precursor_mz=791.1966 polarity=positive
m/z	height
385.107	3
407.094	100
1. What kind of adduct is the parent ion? [2M+Na]+
2. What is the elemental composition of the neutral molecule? C19H14F2N4O3
3. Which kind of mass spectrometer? Bruker timsTOF Pro 2
4. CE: 20/40/60 eV combined
5. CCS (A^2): 281.5
